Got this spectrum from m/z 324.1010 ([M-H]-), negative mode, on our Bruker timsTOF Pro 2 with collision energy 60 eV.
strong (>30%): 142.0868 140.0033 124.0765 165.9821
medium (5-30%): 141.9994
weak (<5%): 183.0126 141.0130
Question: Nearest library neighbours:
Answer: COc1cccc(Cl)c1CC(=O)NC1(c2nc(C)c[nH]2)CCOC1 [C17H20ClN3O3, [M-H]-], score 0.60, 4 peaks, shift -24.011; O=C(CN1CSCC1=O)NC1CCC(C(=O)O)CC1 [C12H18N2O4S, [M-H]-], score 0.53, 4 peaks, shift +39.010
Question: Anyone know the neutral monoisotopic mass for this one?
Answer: 325.1081
Question: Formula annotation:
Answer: C16H20ClNO4
Question: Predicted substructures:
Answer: carboxylic acid; amide; methoxy; benzene ring; aryl chloride
Question: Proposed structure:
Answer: COc1ccc(Cl)cc1CC(=O)NC1CCC(C(=O)O)CC1
